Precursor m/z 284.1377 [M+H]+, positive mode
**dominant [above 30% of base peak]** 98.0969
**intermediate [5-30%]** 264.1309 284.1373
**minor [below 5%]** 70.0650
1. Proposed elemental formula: C14H16F3N3
2. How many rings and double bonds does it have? 7
3. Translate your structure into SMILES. CN1CCC(Nc2cc(C#N)ccc2C(F)(F)F)CC1
4. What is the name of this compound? 3-[(1-methylpiperidin-4-yl)amino]-4-(trifluoromethyl)benzonitrile
5. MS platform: Bruker timsTOF Pro 2
6. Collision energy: 20 eV
7. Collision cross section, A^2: 162.8
